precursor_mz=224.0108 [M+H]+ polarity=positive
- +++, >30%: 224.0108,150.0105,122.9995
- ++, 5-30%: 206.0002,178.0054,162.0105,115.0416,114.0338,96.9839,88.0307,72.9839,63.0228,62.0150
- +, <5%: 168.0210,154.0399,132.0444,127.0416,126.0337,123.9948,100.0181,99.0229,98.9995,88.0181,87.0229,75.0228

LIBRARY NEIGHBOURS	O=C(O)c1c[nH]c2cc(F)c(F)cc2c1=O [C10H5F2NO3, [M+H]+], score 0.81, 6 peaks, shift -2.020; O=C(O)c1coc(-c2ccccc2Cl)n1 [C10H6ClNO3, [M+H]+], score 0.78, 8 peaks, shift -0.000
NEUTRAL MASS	223.0036
FORMULA	C10H6ClNO3
PRECURSOR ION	C10H7ClNO3+
FRAGMENTS	206.0002 C10H5ClNO2+, 178.0054 C9H5ClNO+, 162.0105 C9H5ClN+, 150.0105 C8H5ClN+, 114.0338 C8H4N+
SMILES	c1(C(=O)O)c[nH]c2ccc(Cl)cc2c1=O
INSTRUMENT	Orbitrap ID-X, MSn scans merged into one pseudo-MS2
COLLISION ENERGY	stepped or merged NCE 20/40/60
